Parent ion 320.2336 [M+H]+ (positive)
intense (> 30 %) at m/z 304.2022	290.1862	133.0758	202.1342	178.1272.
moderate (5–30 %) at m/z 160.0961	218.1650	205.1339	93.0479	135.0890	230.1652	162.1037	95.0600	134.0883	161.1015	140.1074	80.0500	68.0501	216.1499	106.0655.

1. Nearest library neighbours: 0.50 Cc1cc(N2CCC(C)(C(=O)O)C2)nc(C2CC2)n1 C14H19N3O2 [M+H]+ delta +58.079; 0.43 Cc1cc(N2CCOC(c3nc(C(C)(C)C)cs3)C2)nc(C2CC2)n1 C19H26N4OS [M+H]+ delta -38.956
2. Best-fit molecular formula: C18H29N3O2
3. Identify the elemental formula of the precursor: C18H30N3O2+
4. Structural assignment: COCc1cc(N2CCC(C3CCOC3)C2)nc(C(C)(C)C)n1
5. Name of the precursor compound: 2-tert-butyl-4-(methoxymethyl)-6-[3-(oxolan-3-yl)pyrrolidin-1-yl]pyrimidine
6. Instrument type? Bruker timsTOF Pro 2
7. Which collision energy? 60 eV
8. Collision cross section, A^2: 186.0
